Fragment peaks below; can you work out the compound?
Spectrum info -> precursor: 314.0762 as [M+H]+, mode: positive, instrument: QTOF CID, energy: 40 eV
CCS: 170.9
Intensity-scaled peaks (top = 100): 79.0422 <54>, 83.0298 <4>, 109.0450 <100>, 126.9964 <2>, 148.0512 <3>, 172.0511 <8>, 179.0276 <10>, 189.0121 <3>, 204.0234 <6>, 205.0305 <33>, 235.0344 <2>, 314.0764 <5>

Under [M+H]+, neutral M equals 314.0762 - 1.0073 = 313.0689 Da.
62 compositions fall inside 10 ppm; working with C16H12FN3OS (+1.3 ppm; RDBE 12).
The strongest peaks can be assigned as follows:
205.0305 C9H7N3OS+, loss of C7H6F
204.0234 C9H6N3OS+, loss of C7H7F
109.0450 C7H6F+, loss of C9H7N3OS; fluorobenzyl
79.0422 C5H5N+, loss of C11H8FN2OS
Each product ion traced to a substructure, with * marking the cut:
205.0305 *n1ccsc1=NC(=O)c1cccnc1
204.0234 *n1ccsc1=NC(=O)c1cccnc1
109.0450 *Cc1ccccc1F
79.0422 *c1cccnc1
On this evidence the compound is N-{3-[(2-fluorophenyl)methyl]-2,3-dihydro-1,3-thiazol-2-ylidene}pyridine-3-carboxamide (C16H12FN3OS), SMILES O=C(N=c1sccn1Cc1ccccc1F)c1cccnc1.
